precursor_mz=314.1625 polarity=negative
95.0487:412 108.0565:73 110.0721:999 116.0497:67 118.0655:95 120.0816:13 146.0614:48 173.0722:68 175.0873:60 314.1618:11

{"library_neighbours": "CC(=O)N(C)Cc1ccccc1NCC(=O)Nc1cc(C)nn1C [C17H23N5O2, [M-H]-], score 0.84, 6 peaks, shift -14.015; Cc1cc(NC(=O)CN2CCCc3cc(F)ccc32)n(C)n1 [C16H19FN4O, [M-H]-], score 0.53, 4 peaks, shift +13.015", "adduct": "[M-H]-", "formula": "C16H21N5O2", "fragments": "175.0873 C10H11N2O-, 173.0722 C10H9N2O-, 146.0614 C9H8NO-, 118.0655 C8H8N-, 116.0497 C8H6N-, 110.0721 C5H8N3-, 108.0565 C5H6N3-", "smiles": "CNC(=O)c1cccc(NCC(=O)Nc2cc(C)nn2C)c1C", "instrument": "Bruker timsTOF Pro 2", "collision_energy": "40 eV", "ccs": "186.9"}
